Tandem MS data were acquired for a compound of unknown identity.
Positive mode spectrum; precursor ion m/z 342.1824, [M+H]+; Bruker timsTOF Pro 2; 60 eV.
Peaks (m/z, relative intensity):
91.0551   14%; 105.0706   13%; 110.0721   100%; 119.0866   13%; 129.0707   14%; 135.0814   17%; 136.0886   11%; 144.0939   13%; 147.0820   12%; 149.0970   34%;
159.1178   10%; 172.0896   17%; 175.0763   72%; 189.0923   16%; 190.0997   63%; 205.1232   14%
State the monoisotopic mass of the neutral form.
341.1739
Parent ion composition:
C19H24N3O3+
Annotate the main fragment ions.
190.0997 C10H12N3O+, 175.0763 C11H11O2+, 172.0896 C10H10N3+, 149.0970 C10H13O+, 110.0721 C5H8N3+
Assignment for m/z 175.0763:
C11H11O2+
Product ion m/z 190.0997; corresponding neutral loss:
C9H12O2
Is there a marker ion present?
91.0551 = benzyl/tropylium
Anyone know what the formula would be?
C19H23N3O3
Groups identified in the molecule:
amide, phenol, benzene ring, pyrazole
Give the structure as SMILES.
Cc1c(C)c2c(c(C)c1O)CCC(C)(C(=O)N1CCn3nccc31)O2
